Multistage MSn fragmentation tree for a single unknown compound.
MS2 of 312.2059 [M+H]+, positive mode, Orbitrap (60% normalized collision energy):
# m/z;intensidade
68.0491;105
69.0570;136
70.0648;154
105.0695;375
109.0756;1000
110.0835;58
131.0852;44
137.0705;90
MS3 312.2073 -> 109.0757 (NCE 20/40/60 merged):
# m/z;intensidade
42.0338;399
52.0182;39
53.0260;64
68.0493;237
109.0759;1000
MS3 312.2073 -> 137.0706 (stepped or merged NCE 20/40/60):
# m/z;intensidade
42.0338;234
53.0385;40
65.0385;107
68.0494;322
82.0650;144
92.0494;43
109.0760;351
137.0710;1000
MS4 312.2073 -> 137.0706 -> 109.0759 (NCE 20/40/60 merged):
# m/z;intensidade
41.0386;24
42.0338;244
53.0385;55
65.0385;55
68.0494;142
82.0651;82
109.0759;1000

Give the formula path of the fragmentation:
C19H26N3O+ -(C13H17NO)-> C6H9N2+
C19H26N3O+ -(C12H17N)-> C7H9N2O+ -(CO)-> C6H9N2+
What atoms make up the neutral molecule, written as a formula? C19H25N3O. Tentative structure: Cc1ccccc1CC1CCCN1C(=O)Cc1c(C)n[nH]c1C. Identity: 2-(3,5-dimethyl-1H-pyrazol-4-yl)-1-{2-[(2-methylphenyl)methyl]pyrrolidin-1-yl}ethan-1-one.
